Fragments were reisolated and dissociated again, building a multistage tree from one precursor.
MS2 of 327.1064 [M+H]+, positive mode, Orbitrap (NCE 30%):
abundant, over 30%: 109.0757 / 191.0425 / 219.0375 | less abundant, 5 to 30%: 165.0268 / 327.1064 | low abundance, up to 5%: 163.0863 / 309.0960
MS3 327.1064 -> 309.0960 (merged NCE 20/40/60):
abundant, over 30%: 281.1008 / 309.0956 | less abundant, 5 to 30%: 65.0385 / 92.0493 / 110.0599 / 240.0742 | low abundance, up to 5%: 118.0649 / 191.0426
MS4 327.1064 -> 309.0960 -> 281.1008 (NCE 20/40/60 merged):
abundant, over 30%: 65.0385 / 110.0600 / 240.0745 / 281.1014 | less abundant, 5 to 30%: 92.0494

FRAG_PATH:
C14H14F3N4O2+ -(H2O)-> C14H12F3N4O+ -(CO)-> C13H12F3N4+
FORMULA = C14H13F3N4O2
SMILES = Cc1ccc(NC(=O)C(C)n2nc(C(F)(F)F)ccc2=O)nc1
